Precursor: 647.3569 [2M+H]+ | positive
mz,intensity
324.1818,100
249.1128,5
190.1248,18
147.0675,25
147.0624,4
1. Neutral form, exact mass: 323.1746
2. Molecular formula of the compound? C18H21N5O
3. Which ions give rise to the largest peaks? 324.1818 C18H22N5O+; 249.1128 C15H13N4+; 147.0675 C7H7N4+
4. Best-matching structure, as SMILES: CN(CC1OCCN(C)C1c1ccccc1)c1cnc(C#N)cn1
5. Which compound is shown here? 5-[methyl({[(2S,3S)-4-methyl-3-phenylmorpholin-2-yl]methyl})amino]pyrazine-2-carbonitrile
6. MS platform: Bruker timsTOF Pro 2
7. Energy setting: 20/40/60 eV combined
8. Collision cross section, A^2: 255.4
